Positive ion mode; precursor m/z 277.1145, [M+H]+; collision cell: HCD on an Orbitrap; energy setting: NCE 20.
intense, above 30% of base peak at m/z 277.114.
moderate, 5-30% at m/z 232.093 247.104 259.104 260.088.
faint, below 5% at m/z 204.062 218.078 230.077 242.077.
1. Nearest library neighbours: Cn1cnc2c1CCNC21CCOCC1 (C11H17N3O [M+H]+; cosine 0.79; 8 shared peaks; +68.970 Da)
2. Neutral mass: 276.1074
3. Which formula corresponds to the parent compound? C15H14F2N2O
4. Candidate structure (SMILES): NC1CCOC1c1cncc(-c2cc(F)cc(F)c2)c1
